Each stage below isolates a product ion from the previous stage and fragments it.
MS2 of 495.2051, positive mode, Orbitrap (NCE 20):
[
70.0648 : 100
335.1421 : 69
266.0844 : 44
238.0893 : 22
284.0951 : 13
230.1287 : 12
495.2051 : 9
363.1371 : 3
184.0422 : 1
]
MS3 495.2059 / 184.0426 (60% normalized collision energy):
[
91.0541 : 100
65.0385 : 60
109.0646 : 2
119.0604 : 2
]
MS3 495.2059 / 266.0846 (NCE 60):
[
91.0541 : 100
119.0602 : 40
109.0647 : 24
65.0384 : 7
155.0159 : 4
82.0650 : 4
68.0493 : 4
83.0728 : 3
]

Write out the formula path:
C26H31N4O4S+, minus C18H21N3O2 gives C8H10NO2S+
C26H31N4O4S+, minus C13H15N3O gives C13H16NO3S+
- Adduct: [M+H]+
- Provide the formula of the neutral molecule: C26H30N4O4S
- Which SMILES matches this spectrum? Cc1ccc(S(=O)(=O)N2CCCC(C(=O)N3CCCC3c3nc(-c4ccccc4C)no3)C2)cc1
- Name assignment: 1-(4-METHYLBENZENESULFONYL)-3-{2-[3-(2-METHYLPHENYL)-1,2,4-OXADIAZOL-5-YL]PYRROLIDINE-1-CARBONYL}PIPERIDINE
